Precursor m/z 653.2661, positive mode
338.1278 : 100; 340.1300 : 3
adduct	[2M+Na]+
formula	C17H18FN3O2
precursor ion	C34H36F2N6NaO4+
fragments	338.1278 C17H18FN3NaO2+
instrument	Bruker timsTOF Pro 2
collision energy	20 eV
ccs	238.3
